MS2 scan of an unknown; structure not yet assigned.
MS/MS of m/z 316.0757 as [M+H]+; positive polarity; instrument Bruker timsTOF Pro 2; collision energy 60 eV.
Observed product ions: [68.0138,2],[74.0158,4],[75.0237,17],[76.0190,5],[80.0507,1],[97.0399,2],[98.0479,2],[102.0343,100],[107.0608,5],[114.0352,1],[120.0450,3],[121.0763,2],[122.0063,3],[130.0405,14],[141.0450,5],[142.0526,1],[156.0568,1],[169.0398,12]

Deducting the [M+H]+ adduct from the precursor gives 316.0757 - 1.0073 = 315.0684 Da.
Elemental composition C15H13N3O3S (+2.1 ppm, RDBE 11), picked from 62 formulas within 10 ppm.
Fragment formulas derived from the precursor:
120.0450 C7H6NO+, loss of C8H8N2O2S
107.0608 C6H7N2+, loss of C9H7NO3S
102.0343 C7H4N+, loss of C8H10N2O3S
75.0237 C6H3+, loss of C9H11N3O3S
74.0158 C6H2+, loss of C9H12N3O3S
The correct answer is N-(but-2-yn-1-yl)-3-cyano-N-(5-methyl-1,2-oxazol-3-yl)benzene-1-sulfonamide, C15H13N3O3S, SMILES S(=O)(=O)(c1cccc(C#N)c1)N(CC#CC)c1cc(C)on1.
